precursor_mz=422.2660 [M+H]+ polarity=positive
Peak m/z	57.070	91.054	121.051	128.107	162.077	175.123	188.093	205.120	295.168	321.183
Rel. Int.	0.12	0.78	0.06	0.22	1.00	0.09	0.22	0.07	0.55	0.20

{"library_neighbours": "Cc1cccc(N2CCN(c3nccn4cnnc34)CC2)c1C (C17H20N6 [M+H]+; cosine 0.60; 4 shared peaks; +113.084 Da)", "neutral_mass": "421.2590", "formula": "C23H31N7O", "precursor_ion": "C23H32N7O+", "fragments": "321.183 C18H21N6+, 295.168 C16H19N6+, 188.093 C9H10N5+, 175.123 C11H15N2+, 162.077 C7H8N5+, 128.107 C7H14NO+, 91.054 C7H7+, 57.070 C4H9+", "diagnostic_ions": "91.054 = benzyl/tropylium, 57.070 = butyl cation", "rdbe": "12", "groups": "amide; tertiary amine; benzene ring; piperazine; pyrazole; pyrimidine", "smiles": "CC(C)CC(=O)NCCn1ncc2c(N3CCN(Cc4ccccc4)CC3)ncnc21", "instrument": "Orbitrap ID-X", "collision_energy": "60% (normalized)"}
